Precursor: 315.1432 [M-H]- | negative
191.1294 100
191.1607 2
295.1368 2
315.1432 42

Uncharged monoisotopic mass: 316.1511. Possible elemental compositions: C12H24N6S2 (+0.3 ppm), C16H25FO3S (-1.2 ppm), C14H19F3N4O (-2.0 ppm), C10H25ClN4O5 (-2.8 ppm), C16H23ClF2N2 (-4.1 ppm); 19 CHNOPSFCl formulas within 5 ppm. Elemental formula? C14H19F3N4O. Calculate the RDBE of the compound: 6. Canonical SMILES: n1c(C2CCCN(C(=O)CCC(F)(F)F)C2)n[nH]c1C1CC1. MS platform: Orbitrap ID-X. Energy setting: NCE 20%.
